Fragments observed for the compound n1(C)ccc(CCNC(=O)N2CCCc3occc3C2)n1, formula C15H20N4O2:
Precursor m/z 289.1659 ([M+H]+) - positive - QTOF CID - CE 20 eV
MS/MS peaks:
Tall (>30%) | 152.083, 138.092
Medium (5-30%) | 289.167, 109.077, 164.072, 121.066
Short (<5%) | 136.076, 109.065
